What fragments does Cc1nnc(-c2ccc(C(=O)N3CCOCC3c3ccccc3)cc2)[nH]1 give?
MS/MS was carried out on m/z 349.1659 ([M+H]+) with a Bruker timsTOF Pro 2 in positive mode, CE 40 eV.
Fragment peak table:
[105.070, 3] [C8H9+] [117.045, 2]
[158.072, 36] [C9H8N3+] [185.083, 3] [C10H9N4+]
[186.067, 100] [C10H8N3O+] [229.109, 20] [C12H13N4O+]
Ion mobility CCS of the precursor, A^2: 188.2
